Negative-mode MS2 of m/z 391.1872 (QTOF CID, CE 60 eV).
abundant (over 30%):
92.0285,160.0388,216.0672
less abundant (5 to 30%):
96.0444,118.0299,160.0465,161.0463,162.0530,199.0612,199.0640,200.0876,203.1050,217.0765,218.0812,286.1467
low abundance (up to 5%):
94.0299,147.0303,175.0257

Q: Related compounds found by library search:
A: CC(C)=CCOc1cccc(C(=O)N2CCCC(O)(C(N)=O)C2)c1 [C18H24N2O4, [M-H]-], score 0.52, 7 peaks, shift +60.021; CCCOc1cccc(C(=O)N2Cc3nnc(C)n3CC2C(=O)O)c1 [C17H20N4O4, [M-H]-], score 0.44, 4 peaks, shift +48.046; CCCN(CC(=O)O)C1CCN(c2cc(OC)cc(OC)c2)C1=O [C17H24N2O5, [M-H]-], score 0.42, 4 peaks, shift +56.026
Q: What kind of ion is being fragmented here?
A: [M+HCOO]-
Q: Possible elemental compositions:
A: C19H26N2O4 (-0.8 ppm), C14H27ClN6O2 (+1.7 ppm), C18H31ClO4 (-6.0 ppm), C17H31FN2S2 (-6.6 ppm); 39 CHNOPSFCl formulas within 10 ppm
Q: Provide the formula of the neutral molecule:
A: C19H26N2O4
Q: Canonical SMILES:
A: NC(=O)CC1(O)CCCN(C(=O)c2cccc(OC3CCCC3)c2)C1
